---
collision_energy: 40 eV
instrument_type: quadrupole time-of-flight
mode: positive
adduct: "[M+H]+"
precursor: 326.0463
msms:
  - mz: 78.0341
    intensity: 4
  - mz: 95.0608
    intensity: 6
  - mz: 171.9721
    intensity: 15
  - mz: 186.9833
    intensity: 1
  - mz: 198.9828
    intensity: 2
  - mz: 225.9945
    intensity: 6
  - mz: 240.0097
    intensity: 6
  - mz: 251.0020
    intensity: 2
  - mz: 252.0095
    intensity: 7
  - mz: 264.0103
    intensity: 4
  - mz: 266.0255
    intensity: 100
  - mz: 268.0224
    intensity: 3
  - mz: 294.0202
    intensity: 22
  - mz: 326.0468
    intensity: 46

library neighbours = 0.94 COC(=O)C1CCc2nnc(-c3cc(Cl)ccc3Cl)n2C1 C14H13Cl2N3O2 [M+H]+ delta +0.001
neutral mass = 325.0385
formula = C14H13Cl2N3O2
precursor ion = C14H14Cl2N3O2+
smiles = COC(=O)C1CCc2nnc(-c3ccc(Cl)cc3Cl)n2C1
